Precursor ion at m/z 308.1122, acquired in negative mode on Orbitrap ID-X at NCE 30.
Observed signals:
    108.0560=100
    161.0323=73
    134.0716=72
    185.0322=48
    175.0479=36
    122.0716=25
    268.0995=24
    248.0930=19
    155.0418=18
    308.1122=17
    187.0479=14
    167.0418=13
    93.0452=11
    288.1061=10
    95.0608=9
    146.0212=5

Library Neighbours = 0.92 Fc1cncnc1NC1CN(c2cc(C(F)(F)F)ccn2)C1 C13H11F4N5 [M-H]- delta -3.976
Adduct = [M-H]-
Neutral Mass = 309.1201
Candidate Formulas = C14H14F3N5 (-2.1 ppm), C11H20F5NOS (+2.9 ppm), C11H15N7O4 (+3.0 ppm); 15 CHNOPSFCl formulas within 5 ppm
Formula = C14H14F3N5
Groups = pyridine; pyrimidine; trifluoromethyl
Smiles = Cc1cc(NC2CN(c3cc(C(F)(F)F)ccn3)C2)ncn1
